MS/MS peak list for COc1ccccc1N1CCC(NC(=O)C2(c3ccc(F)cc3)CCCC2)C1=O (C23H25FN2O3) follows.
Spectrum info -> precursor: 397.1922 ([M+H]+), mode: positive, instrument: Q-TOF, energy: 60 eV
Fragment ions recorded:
strong (>30%): 109.0453 [C7H6F+]
medium (5-30%): 121.0526 [C7H7NO+] 136.0764 163.0924 [C11H12F+]
weak (<5%): 83.0291 120.0449 [C7H6NO+]
CCS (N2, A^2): 197.4
